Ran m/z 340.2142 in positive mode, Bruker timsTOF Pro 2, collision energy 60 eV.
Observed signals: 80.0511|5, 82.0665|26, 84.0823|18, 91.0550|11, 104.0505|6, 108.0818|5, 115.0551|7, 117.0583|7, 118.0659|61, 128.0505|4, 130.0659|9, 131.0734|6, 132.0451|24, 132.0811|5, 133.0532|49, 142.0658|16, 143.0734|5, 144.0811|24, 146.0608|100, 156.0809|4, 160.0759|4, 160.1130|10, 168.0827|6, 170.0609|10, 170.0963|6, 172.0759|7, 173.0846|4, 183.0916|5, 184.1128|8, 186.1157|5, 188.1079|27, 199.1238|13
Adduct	[M+H]+
Formula	C19H25N5O
Smiles	Cc1c(C(=O)N2CC(C)Cc3ccccc32)nnn1C1CCNCC1
